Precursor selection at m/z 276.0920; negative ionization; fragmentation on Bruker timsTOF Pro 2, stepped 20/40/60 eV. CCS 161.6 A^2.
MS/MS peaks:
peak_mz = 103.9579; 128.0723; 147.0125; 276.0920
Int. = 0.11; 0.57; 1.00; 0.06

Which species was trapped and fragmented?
[M-H]-
Formula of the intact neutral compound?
C11H19NO5S
MS2 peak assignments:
147.0125 C5H7O3S-, 128.0723 C6H10NO2-, 103.9579 C2O3S-
Functional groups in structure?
carboxylic acid, amide, sulfone, piperidine
Structure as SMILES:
CC(C)S(=O)(=O)CC(=O)N1CCCC(C(=O)O)C1
